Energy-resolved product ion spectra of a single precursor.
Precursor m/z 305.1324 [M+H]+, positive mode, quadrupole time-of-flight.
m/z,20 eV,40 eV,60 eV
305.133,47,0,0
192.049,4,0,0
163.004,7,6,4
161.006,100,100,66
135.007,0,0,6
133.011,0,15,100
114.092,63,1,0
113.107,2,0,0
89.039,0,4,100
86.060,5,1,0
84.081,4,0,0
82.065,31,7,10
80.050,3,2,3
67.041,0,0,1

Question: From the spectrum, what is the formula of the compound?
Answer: C16H20N2O2S
Question: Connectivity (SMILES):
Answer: CON1CCC(N(C)C(=O)c2csc3ccccc23)CC1
Question: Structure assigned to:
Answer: N-(1-methoxypiperidin-4-yl)-N-methyl-1-benzothiophene-3-carboxamide
